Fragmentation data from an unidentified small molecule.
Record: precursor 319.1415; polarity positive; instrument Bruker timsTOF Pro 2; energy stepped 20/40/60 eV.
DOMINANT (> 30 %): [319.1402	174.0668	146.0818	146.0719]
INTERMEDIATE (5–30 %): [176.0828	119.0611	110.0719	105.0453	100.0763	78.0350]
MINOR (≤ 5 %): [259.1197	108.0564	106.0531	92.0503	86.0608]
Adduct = [M+H]+
Neutral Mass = 318.1328
Fragments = 174.0668 C9H8N3O+; 146.0818 C6H12NO3+; 146.0719 C8H8N3+
Formula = C15H18N4O4
Groups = carboxylic acid; amide; methoxy; pyrrolidine; pyrazole; pyrimidine
Smiles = COC1(C(=O)O)CCN(C(=O)c2cnc3cc(C)nn3c2C)C1
